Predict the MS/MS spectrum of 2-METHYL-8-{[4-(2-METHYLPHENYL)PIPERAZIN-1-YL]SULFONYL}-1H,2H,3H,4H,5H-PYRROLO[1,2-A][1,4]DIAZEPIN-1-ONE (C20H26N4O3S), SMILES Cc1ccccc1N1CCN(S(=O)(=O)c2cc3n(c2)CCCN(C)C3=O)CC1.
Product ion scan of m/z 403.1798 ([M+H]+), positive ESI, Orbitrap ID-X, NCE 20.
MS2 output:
134.0963 2.9 = C9H12N+
175.1228 10.6 = C11H15N2+
176.1306 9.7 = C11H16N2+
227.0482 12.7 = C9H11N2O3S+
239.0846 2.2 = C11H15N2O2S+
403.1786 100.0 = C20H27N4O3S+
